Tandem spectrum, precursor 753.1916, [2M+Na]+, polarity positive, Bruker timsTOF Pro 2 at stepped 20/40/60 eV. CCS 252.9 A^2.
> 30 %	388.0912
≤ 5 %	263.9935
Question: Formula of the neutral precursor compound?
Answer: C17H17F2N3O2S
